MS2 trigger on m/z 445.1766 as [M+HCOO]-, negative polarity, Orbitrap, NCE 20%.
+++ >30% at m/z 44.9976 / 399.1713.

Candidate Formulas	C25H24N2O3 (-0.7 ppm), C16H26FN6O3P (-1.0 ppm), C20H25ClN6O (+1.4 ppm), C14H29FN4O6S (-2.0 ppm); 54 CHNOPSFCl formulas within 5 ppm
Formula	C25H24N2O3
Precursor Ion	C26H25N2O5-
Fragments	399.1713 C25H23N2O3-
Neutral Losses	CH2O2 (formic acid from the adduct) to 399.1713
Name	10-ETHYL-11-OXO-N-(2-PHENYLPROPYL)-10,11-DIHYDRODIBENZO[B,F][1,4]OXAZEPINE-8-CARBOXAMIDE
Smiles	CCN1C(=O)c2ccccc2Oc2ccc(C(=O)NCC(C)c3ccccc3)cc21
